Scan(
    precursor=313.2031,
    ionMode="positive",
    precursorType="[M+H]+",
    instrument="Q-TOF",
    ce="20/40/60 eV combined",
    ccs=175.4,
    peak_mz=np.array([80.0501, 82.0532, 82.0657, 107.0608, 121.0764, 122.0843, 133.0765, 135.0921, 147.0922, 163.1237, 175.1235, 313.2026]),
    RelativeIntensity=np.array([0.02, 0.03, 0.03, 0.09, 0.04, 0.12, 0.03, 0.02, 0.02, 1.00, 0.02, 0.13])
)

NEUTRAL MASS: 312.1950
FORMULA: C18H24N4O
FRAGMENTS: 163.1237 C10H15N2+, 122.0843 C7H10N2+, 121.0764 C7H9N2+, 107.0608 C6H7N2+, 82.0532 C4H6N2+
SMILES: CC1CC(C#N)(C(=O)N2CC(C)(C)C2c2nccn2C2CC2)C1
NAME: 1-[2-(1-cyclopropyl-1H-imidazol-2-yl)-3,3-dimethylazetidine-1-carbonyl]-3-methylcyclobutane-1-carbonitrile
